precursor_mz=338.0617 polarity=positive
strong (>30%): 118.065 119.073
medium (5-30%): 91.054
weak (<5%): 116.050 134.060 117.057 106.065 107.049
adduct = [M+H]+
candidate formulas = C13H11N3O8 (-0.6 ppm), C16H16ClNO3S (+1.4 ppm), C16H13ClFNO4 (+8.0 ppm), C13H11F4NO5 (-8.6 ppm); 101 CHNOPSFCl formulas within 10 ppm
formula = C16H16ClNO3S
precursor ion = C16H17ClNO3S+
fragments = 119.073 C8H9N+; 118.065 C8H8N+; 116.050 C8H6N+; 91.054 C7H7+
diagnostic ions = 91.054 = benzyl/tropylium
rdbe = 9
name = 1-(5-chloro-2-methoxy-4-methylbenzenesulfonyl)-2,3-dihydro-1H-indole
smiles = COc1cc(C)c(Cl)cc1S(=O)(=O)N1CCc2ccccc21
instrument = Bruker timsTOF Pro 2
collision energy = 60 eV
ccs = 174.7
